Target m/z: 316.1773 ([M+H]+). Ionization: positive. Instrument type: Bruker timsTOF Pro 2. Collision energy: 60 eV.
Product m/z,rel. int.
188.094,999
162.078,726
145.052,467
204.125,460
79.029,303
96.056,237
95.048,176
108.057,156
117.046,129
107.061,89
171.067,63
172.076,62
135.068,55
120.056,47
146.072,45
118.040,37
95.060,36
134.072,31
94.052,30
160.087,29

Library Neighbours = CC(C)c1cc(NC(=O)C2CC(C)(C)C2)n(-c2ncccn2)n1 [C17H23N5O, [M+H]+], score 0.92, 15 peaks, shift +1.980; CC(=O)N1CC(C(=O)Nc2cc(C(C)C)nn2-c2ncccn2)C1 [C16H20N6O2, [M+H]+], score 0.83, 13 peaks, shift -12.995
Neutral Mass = 315.1695
Candidate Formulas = C16H21N5O2 (+1.6 ppm), C15H25NO6 (+5.8 ppm), C9H26FN7S2 (+8.0 ppm); 24 CHNOPSFCl formulas within 10 ppm
Formula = C16H21N5O2
Groups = amide, pyrazole, pyrimidine
Smiles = CC(C)c1cc(NC(=O)C2CCCOC2)n(-c2ncccn2)n1
Name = N-[3-(propan-2-yl)-1-(pyrimidin-2-yl)-1H-pyrazol-5-yl]oxane-3-carboxamide
